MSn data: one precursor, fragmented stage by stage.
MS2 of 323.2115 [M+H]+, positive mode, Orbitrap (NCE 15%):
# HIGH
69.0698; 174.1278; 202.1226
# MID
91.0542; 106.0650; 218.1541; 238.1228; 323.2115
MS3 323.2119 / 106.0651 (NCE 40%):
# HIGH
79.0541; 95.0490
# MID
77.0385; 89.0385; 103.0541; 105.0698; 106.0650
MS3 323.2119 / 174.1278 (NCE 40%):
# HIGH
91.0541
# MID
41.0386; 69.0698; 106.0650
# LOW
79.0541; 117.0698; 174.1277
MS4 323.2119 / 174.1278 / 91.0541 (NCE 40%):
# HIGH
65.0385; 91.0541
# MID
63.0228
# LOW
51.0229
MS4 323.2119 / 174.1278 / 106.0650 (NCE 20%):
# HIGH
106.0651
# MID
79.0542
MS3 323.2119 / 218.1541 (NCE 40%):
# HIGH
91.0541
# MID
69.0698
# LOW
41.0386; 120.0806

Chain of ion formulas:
C21H27N2O+, minus C14H19NO gives C7H8N+
C21H27N2O+, minus C9H11NO gives C12H16N+, minus C5H9N gives C7H7+
C21H27N2O+, minus C9H11NO gives C12H16N+, minus C5H8 gives C7H8N+
C21H27N2O+, minus C7H7N gives C14H20NO+
1. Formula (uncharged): C21H26N2O
2. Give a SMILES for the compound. CC(C1CC1)N(Cc1ccccc1)C(=O)CC(N)c1ccccc1
